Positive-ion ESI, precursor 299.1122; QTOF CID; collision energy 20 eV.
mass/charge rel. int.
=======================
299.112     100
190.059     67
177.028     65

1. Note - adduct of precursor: [M+H]+
2. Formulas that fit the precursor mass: C13H13F3N4O (+2.6 ppm), C13H16F2N4S (-4.9 ppm), C12H23FO3S2 (-7.9 ppm), C9H20Cl2N6O (-8.9 ppm); 38 CHNOPSFCl formulas within 10 ppm
3. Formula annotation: C13H13F3N4O
4. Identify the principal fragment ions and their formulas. 190.059 C7H7F3N3+; 177.028 C6H4F3N2O+
5. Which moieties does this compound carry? amide; pyridine; pyrazole; trifluoromethyl
6. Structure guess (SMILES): c1(C)cccc(N(C)C(=O)c2cc(C(F)(F)F)n(C)n2)n1
